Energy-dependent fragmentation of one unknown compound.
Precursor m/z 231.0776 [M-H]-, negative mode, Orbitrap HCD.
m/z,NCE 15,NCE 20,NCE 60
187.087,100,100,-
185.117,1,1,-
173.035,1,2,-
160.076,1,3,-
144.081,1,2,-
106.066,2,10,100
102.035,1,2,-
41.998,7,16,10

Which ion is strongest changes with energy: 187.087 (C11H11N2O-) at the low end, 106.066 (C7H8N-) at the high end.
fragments: 187.087 C11H11N2O-; 106.066 C7H8N-; 41.998 CNO-
formula: C12H12N2O3
smiles: Cc1cccc(N2N=C(C(=O)O)CCC2=O)c1
